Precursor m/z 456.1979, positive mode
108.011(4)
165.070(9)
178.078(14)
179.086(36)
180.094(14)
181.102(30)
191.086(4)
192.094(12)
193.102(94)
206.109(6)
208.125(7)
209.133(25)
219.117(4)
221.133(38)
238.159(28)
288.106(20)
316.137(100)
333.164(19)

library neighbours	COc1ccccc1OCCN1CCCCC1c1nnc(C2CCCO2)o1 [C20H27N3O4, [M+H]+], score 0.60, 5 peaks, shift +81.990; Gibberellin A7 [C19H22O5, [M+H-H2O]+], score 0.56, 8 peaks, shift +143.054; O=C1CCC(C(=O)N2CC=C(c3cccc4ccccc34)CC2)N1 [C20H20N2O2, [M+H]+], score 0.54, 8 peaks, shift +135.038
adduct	[M+NH4]+
formula	C21H30N2O4S2
fragments	316.137 C18H22NO2S+; 221.133 C17H17+; 193.102 C15H13+
class	Benzenoids > Benzene and substituted derivatives > Biphenyls and derivatives
groups	sulfonamide, benzene ring
name	Mibampator
smiles	CC(CNS(=O)(=O)C(C)C)c1ccc(-c2ccc(CCNS(C)(=O)=O)cc2)cc1
instrument	Orbitrap ID-X
collision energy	merged NCE 20/30/60
